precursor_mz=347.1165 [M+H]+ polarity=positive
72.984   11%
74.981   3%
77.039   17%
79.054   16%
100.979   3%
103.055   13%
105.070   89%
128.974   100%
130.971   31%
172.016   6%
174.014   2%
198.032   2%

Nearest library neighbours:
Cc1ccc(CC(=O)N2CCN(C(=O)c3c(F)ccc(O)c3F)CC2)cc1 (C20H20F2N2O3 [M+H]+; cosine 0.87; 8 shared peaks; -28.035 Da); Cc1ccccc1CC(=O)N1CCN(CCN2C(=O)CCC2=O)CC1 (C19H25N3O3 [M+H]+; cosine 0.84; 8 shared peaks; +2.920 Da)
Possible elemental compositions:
C11H19ClN8OS (+0.3 ppm), C14H20FN2O5P (-0.5 ppm), C18H19ClN2O3 (+2.3 ppm), C8H17ClF2N8O3 (+3.5 ppm), C9H24ClN6O2PS (-4.4 ppm); 91 CHNOPSFCl formulas within 10 ppm
Formula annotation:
C18H19ClN2O3
What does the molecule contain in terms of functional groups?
amide; benzene ring; piperazine; furan; aryl chloride
Write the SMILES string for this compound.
Cc1ccc(CC(=O)N2CCN(C(=O)c3ccc(Cl)o3)CC2)cc1
Instrument:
Bruker timsTOF Pro 2
Collision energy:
60 eV
Collision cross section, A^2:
186.5
